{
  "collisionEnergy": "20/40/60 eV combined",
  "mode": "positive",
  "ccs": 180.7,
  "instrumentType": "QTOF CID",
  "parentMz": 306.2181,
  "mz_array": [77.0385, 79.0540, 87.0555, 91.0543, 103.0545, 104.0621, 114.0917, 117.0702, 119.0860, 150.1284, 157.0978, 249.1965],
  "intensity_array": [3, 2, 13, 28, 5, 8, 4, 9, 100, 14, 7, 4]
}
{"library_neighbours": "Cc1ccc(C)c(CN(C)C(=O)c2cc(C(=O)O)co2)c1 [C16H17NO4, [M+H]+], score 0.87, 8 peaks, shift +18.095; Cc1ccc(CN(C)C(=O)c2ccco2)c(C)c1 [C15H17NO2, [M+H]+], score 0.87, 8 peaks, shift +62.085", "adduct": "[M+H]+", "neutral_mass": "305.2103", "candidate_formulas": "C10H27N9S (-0.6 ppm), C17H27N3O2 (+1.6 ppm), C15H32NO3P (-3.8 ppm), C10H24FN9O (+6.7 ppm), C14H31N3O2S (-9.4 ppm); 9 CHNOPSFCl formulas within 10 ppm", "formula": "C17H27N3O2", "fragments": "150.1284 C10H16N+, 119.0860 C9H11+, 117.0702 C9H9+, 91.0543 C7H7+, 87.0555 C3H7N2O+", "smiles": "CCc1ccc(CN(C)C(=O)NCCNC(=O)C(C)C)cc1"}
